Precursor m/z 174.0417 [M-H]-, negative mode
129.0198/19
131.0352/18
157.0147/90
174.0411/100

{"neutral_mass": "175.0494", "formula": "C7H5N5O", "np_class": "Alkaloids / Pseudoalkaloids", "groups": "nitrile; pyrimidine", "smiles": "N#Cc1c[nH]c2[nH]c(N)nc(=O)c12", "name": "2-AMINO-4-OXO-4,7-DIHYDRO-3H-PYRROLO[2,3-D]PYRIMIDINE-5-CARBONITRILE", "reported_from": "Streptomyces qinglanensis, Escherichia coli", "instrument": "Orbitrap ID-X", "collision_energy": "stepped or merged NCE 20/30/60"}
